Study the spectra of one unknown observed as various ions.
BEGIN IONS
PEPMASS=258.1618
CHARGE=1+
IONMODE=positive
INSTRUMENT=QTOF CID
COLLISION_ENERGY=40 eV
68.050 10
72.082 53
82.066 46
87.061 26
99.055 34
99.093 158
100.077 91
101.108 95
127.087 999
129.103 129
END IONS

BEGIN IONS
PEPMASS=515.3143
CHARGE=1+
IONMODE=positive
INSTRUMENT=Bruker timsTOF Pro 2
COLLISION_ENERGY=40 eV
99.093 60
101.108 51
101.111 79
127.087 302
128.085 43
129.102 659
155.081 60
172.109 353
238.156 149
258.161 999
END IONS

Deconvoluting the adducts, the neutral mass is 257.1545 from 258.1618 as [M+H]+; 257.1535 from 515.3143 as [2M+H]+.
FORMULA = C12H20FN3O2
FRAGMENTS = from the [M+H]+ precursor, 129.103 C6H13N2O+, 127.087 C6H11N2O+, 101.108 C5H13N2+, 100.077 C5H10NO+, 99.093 C5H11N2+
SMILES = CCN1CCN(C(=O)NC2CC(C)(F)C2)CC1=O
